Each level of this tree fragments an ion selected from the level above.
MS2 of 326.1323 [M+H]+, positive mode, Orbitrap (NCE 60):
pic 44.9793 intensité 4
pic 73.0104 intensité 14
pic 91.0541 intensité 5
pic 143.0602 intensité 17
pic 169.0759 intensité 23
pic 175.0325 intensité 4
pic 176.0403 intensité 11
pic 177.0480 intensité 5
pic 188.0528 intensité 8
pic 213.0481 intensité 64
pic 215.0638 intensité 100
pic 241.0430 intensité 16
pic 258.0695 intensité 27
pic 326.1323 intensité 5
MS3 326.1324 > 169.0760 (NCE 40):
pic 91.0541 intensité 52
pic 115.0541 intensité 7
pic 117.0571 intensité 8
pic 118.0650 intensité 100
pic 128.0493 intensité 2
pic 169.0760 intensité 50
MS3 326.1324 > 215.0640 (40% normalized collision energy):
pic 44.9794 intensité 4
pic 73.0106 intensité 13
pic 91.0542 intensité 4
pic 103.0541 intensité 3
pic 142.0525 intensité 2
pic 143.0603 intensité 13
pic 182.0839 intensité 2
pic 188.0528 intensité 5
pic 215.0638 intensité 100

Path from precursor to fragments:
C18H20N3OS+ -(C6H9NO)-> C12H11N2S+
Composition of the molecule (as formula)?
C18H19N3OS
Best-matching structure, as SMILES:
Cc1c(C(=O)NC2CCCC2)sc2nc(-c3ccccc3)cn12
